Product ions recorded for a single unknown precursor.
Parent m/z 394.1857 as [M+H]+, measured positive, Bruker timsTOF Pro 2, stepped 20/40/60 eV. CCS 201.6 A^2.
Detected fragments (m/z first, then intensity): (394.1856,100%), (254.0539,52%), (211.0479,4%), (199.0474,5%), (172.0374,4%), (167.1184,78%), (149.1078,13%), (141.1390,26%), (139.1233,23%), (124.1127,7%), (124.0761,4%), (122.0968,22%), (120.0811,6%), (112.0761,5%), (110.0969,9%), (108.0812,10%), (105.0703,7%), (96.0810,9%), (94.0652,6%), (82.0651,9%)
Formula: C19H22F3N5O
Smiles: O=C(Nc1cnn(-c2ccc(C(F)(F)F)cc2)c1)N1CCC2CNCC2CC1
